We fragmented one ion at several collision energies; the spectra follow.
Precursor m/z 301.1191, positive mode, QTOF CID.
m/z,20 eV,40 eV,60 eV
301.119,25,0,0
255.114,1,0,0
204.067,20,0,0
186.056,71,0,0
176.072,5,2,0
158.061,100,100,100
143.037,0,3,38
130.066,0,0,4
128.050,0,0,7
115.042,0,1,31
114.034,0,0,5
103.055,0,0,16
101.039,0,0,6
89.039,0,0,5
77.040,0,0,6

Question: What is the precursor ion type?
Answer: [M+H]+
Question: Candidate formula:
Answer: C16H16N2O4
Question: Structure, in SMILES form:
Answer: COc1ccc2nc(C(=O)N(CC(=O)O)C3CC3)ccc2c1
